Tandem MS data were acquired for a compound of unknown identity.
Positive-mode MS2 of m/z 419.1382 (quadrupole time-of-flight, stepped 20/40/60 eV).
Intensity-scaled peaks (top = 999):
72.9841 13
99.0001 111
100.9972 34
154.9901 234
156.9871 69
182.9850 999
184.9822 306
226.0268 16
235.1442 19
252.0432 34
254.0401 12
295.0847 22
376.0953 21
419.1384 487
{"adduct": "[M+H]+", "precursor_ion": "C21H24ClN2O5+", "formula": "C21H23ClN2O5", "smiles": "COc1ccc(OCCN2CCN(C(=O)c3cc(Cl)c4c(c3)OCO4)CC2)cc1"}
